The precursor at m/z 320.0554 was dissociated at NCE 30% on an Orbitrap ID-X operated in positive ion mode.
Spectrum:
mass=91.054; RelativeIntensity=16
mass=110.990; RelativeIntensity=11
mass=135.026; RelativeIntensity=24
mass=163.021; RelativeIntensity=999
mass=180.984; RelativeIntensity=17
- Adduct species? [M+H]+
- Best-fit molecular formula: C16H11F2NO2S
- Which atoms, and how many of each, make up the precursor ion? C16H12F2NO2S+
- IHD? 11
- Substructures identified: amide, benzene ring, furan, thiophene, aryl fluoride
- Proposed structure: O=C(NCc1ccc(-c2ccsc2)o1)c1c(F)cccc1F
